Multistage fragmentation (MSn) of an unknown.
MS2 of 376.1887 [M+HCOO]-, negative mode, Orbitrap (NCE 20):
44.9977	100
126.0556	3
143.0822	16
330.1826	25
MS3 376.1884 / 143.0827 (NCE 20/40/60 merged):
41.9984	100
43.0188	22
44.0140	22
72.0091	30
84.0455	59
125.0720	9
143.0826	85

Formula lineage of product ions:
C19H26N3O5-, minus C13H15NO3 gives C6H11N2O2-
Identify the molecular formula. C18H25N3O3
Please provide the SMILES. Cc1ccc2c(c1)C(NC(=O)NCC1CCC(C(N)=O)O1)C(C)C2
